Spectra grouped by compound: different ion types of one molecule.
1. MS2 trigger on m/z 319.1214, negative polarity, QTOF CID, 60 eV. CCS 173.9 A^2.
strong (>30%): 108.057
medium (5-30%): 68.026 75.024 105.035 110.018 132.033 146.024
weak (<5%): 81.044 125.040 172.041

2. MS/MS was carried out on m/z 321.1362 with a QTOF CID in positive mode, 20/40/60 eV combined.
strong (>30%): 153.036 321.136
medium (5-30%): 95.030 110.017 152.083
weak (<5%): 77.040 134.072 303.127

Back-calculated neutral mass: 320.1287 from 319.1214 as [M-H]-; 320.1289 from 321.1362 as [M+H]+.
So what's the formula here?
C15H17FN4O3
Annotated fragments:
from the [M-H]- precursor, 146.024 C8H4NO2-; 108.057 C5H6N3-; 105.035 C7H5O-; 75.024 C6H3-; 68.026 C2H2N3-
Any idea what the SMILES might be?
n1cn[nH]c1C1CCC(CNC(=O)c2ccc(OC)cc2F)O1
